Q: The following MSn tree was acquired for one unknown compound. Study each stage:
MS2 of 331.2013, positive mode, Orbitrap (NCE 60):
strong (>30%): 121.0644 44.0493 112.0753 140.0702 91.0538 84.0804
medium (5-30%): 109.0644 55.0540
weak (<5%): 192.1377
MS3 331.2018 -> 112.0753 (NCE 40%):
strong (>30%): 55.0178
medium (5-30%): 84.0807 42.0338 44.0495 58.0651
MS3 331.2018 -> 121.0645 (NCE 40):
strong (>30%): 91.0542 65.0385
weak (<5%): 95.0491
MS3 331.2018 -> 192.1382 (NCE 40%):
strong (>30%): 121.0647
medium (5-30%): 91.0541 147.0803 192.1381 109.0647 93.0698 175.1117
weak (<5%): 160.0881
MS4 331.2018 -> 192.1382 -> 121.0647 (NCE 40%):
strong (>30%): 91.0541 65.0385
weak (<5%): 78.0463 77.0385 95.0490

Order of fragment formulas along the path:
C19H27N2O3+ -(C13H17NO2)-> C6H10NO+
C19H27N2O3+ -(C11H18N2O2)-> C8H9O+
C19H27N2O3+ -(C7H9NO2)-> C12H18NO+ -(C4H9N)-> C8H9O+
- How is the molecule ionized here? [M+H]+
- What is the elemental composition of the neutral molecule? C19H26N2O3
- Report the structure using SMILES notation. COc1ccccc1CC1CCCN1C(=O)C1CCN(C)C(=O)C1
